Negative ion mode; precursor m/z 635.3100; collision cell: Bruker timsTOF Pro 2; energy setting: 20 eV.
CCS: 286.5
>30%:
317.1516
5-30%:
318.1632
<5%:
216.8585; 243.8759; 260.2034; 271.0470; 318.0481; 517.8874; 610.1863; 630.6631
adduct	[2M-H]-
formula	C17H22N2O4
precursor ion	C34H43N4O8-
rdbe	8
